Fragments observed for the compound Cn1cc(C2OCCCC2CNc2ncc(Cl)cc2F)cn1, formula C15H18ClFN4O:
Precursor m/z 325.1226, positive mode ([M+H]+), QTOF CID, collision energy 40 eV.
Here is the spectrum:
low abundance: 108.081
less abundant: 95.061 [C5H7N2+], 121.077 [C7H9N2+], 135.092 [C8H11N2+], 149.108
abundant: 159.013 [C6H5ClFN2+], 167.119 [C9H15N2O+]
CCS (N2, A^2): 171.9
